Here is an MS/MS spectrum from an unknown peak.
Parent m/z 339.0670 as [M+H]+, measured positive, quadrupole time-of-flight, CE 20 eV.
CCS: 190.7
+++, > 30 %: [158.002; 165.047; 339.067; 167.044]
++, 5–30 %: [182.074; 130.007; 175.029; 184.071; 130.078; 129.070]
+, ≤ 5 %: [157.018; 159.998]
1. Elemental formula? C14H15ClN4O2S
2. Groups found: amide, thioether, benzene ring, aryl chloride
3. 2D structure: O=C(CSc1n[nH]c(=O)[nH]1)NC1CC(c2cccc(Cl)c2)C1
